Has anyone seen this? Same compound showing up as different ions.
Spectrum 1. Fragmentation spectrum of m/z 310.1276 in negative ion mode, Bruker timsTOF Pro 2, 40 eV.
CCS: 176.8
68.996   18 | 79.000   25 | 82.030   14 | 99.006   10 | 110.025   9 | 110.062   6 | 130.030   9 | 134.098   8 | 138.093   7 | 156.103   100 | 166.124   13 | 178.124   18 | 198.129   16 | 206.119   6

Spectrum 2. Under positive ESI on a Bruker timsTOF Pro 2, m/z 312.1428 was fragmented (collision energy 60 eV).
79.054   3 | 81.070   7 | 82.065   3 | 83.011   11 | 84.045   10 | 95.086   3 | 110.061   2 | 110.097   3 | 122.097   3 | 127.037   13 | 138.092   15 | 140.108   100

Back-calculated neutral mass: 311.1349 from 310.1276 as [M-H]-, 311.1355 from 312.1428 as [M+H]+.
formula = C13H20F3NO4
fragments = from the [M+H]+ precursor, 140.108 C8H14NO+; 138.092 C8H12NO+; 127.037 C4H6F3O+; 84.045 C4H6NO+; 83.011 C2H2F3+
smiles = CC(OCC(F)(F)F)C(=O)N1CCCCC1CCC(=O)O
